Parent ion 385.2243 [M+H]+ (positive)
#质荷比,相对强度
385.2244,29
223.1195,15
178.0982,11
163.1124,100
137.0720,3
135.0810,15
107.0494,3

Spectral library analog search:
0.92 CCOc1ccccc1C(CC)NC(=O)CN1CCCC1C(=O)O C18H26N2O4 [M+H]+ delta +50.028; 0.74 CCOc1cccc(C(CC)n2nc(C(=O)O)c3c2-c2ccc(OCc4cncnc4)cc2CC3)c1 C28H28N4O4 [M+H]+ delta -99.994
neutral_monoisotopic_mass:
384.2161
Candidate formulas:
C21H28N4O3 (+2.3 ppm), C16H28F4N4O2 (+5.7 ppm), C21H31ClF2N2 (+6.9 ppm); 59 CHNOPSFCl formulas within 10 ppm
Neutral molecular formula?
C21H28N4O3
Assign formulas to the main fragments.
223.1195 C10H15N4O2+; 163.1124 C11H15O+; 135.0810 C9H11O+
Tentative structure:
CCOc1ccccc1C(CC)NC(=O)CN1CCc2ncnc(OC)c2C1
Instrument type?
Bruker timsTOF Pro 2
Collision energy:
20 eV
Collision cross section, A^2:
201.6
